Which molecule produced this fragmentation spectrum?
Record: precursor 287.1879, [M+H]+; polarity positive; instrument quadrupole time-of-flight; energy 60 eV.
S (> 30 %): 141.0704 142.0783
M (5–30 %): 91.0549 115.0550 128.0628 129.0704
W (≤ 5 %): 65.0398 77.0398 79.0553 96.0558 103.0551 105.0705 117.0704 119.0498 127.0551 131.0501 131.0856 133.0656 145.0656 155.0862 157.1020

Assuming [M+H]+, subtracting the adduct gives 287.1879 - 1.0073 = 286.1806 Da for the neutral.
There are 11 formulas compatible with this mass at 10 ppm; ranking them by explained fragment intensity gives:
C16H22N4O +4.4 ppm, 99%
C9H19FN10 +9.8 ppm, 89%
C13H23FN4O2 +0.4 ppm, 54%
C14H27N2O2P -1.4 ppm, 53%
Only C16H22N4O explains m/z 133.0656, assigning it to C9H9O+; C9H19FN10 does not.
The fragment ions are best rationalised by C16H22N4O (delta +4.4 ppm, RDBE 8).
Assigned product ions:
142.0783 C11H10+, loss of C5H13N4O
141.0704 C11H9+, loss of C5H14N4O
129.0704 C10H9+, loss of C6H14N4O
91.0549 C7H7+, loss of C9H16N4O; benzyl/tropylium
Substructures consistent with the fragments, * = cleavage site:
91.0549 *Cc1ccccc1*
Solution: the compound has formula C16H22N4O and SMILES CC(NC(=O)c1ccccc1CC(C)(C)C)c1nc[nH]n1.
